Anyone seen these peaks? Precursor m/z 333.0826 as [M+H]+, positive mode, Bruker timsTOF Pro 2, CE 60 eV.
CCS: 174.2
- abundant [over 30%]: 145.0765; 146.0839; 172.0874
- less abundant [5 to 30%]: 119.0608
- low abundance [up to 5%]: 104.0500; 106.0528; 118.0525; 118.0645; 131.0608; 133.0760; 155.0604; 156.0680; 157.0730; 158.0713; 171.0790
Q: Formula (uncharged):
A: C15H13FN4O2S
Q: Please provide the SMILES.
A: Cn1ccnc1-c1cccc(NS(=O)(=O)c2cncc(F)c2)c1
